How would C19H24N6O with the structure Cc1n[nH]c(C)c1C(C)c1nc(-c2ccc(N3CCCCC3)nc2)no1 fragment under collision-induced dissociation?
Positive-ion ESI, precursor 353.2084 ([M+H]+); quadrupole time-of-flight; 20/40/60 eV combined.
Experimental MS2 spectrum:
| m/z | rel. int. |
|---|---|
| 103.0294 | 3 |
| 120.0559 | 4 |
| 123.0920 | 10 |
| 132.0562 | 25 |
| 148.0508 | 3 |
| 158.0719 | 4 |
| 186.1028 | 9 |
| 188.1188 | 41 |
| 203.1289 | 5 |
| 204.1136 | 6 |
| 297.1455 | 3 |
| 351.1931 | 4 |
| 353.2089 | 100 |
Collision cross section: 198.5
